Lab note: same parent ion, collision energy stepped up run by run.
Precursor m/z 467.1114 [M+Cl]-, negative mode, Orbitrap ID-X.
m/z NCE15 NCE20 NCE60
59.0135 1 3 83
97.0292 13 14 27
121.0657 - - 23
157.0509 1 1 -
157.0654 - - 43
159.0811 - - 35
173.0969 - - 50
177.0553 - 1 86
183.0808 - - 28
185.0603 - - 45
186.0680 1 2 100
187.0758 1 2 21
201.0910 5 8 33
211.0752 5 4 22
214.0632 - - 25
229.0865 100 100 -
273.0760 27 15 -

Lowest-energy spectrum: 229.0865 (C14H13O3-) on top. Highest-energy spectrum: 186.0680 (C12H10O2-) on top.
FRAGMENTS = 273.0760 C15H13O5-; 229.0865 C14H13O3-; 214.0632 C13H10O3-; 201.0910 C13H13O2-; 187.0758 C12H11O2-; 186.0680 C12H10O2-; 185.0603 C12H9O2-; 183.0808 C13H11O-
FORMULA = C22H24O9
CLASS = Terpene lactones
SMILES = C=C1C(=O)OC2C1C(OC(=O)C(=CC)COC(C)=O)C(O)C(C)=C1C(=O)C3OC3(C)C12
REPORTED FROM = Lasiolaena santosii
